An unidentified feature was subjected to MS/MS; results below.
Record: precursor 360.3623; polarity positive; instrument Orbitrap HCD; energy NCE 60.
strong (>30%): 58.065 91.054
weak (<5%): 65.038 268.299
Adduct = [M]+
Formula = C25H46N+
Groups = quaternary ammonium, benzene ring, long alkyl chain
Smiles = CCCCCCCCCCCCCCCC[N+](C)(C)Cc1ccccc1
Name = Cetalkonium
